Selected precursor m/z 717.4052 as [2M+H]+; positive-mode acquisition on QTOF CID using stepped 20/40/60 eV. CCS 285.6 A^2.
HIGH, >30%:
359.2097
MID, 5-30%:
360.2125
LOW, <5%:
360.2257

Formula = C19H26N4O3
